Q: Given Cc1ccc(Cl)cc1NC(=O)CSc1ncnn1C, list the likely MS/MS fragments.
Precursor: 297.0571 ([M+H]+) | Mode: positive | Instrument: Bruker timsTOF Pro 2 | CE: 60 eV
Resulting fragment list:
[84.0562,100%] C3H6N3+; [89.0396,5%] C7H5+; [91.0548,6%] C7H7+; [96.0560,5%]; [117.0579,18%] C8H7N+; [118.0652,12%] C8H8N+; [119.0737,4%] C8H9N+; [125.0157,15%] C7H6Cl+; [128.0285,38%] C4H6N3S+; [152.0266,7%] C8H7ClN+;
[154.0424,6%] C8H9ClN+; [180.0221,4%]
